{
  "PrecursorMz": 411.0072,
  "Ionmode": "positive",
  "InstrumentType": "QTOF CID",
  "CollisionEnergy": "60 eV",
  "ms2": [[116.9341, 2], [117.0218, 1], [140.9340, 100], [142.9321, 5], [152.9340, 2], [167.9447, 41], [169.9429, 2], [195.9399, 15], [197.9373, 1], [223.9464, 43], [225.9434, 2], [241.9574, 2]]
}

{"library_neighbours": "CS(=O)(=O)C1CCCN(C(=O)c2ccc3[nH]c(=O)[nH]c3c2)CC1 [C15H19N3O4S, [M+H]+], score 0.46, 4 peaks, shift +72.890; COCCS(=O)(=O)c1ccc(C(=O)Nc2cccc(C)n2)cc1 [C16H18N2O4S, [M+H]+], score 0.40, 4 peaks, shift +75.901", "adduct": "[M+H]+", "neutral_mass": "409.9990", "formula": "C16H10BrF3N4O", "precursor_ion": "C16H11BrF3N4O+", "fragments": "223.9464 C7H3BrN3O+", "groups": "amide, benzene ring, trifluoromethyl, aryl bromide", "smiles": "O=C(c1cc(Br)cc2nn[nH]c12)N1CCc2c1cccc2C(F)(F)F"}
